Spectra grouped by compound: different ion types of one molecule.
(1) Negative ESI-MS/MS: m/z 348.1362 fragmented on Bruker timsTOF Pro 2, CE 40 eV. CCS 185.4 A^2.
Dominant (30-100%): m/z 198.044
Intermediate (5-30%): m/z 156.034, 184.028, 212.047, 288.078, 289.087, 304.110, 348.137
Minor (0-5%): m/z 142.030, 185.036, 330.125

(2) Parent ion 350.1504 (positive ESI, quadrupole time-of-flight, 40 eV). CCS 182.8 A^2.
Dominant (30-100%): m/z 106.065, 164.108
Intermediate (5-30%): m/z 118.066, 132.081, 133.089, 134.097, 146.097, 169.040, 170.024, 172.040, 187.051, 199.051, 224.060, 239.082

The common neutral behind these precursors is 349.1435 from 348.1362 as [M-H]-, 349.1431 from 350.1504 as [M+H]+.
Q: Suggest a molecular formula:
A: C20H19N3O3
Q: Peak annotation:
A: from the [M-H]- precursor, 288.078 C17H10N3O2-; 212.047 C11H6N3O2-; 198.044 C11H6N2O2-; 184.028 C10H4N2O2-; 156.034 C9H4N2O-
Q: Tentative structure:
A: CC(O)CN(Cc1nc2c(oc3ccccc32)c(=O)[nH]1)c1ccccc1
